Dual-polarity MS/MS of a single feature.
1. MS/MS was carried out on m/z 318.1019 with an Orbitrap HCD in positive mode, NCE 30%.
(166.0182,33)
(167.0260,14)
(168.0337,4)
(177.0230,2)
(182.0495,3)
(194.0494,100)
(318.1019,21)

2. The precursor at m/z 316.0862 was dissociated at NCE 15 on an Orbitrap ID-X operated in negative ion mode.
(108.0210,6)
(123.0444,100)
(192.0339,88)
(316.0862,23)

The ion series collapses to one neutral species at 317.0946 from 318.1019 as [M+H]+; 317.0935 from 316.0862 as [M-H]-.
Formula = C14H15N5O2S
Smiles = COc1ccccc1OCCSc1nc2ncnc(N)c2[nH]1
